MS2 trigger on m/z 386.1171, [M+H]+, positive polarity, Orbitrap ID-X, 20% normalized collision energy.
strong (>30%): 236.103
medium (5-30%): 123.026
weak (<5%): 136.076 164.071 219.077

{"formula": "C19H19N3O4S", "smiles": "COc1cccc(N2CC(=O)N(NC(=O)CSc3ccccc3)CC2=O)c1"}
